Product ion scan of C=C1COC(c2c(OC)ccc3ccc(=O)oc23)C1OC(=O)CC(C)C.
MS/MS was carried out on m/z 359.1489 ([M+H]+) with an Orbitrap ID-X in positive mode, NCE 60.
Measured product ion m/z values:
131.049 999 C9H7O+
159.044 287 C10H7O2+
189.055 279 C11H9O3+
175.039 107 C10H7O3+
103.054 91 C8H7+
57.070 82 C4H9+
199.039 79 C12H7O3+
172.052 72 C11H8O2+
171.044 69 C11H7O2+
147.044 59 C9H7O2+
115.054 58 C9H7+
91.054 57 C7H7+
